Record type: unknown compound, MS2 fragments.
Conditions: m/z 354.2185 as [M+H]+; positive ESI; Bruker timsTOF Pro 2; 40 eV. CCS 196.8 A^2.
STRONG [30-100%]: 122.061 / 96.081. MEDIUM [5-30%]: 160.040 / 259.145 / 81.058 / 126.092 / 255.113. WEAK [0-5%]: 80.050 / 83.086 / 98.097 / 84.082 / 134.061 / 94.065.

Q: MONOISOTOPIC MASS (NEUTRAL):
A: 353.2103
Q: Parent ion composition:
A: C21H28N3O2+
Q: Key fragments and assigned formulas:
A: 259.145 C15H19N2O2+; 160.040 C9H6NO2+; 122.061 C7H8NO+; 96.081 C6H10N+; 81.058 C5H7N+
Q: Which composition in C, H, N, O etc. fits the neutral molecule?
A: C21H27N3O2
Q: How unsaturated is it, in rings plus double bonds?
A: 10
Q: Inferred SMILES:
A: Cc1cc(C(=O)N2CCCC(C)C2)ccc1NC(=O)c1ccc(C)n1C
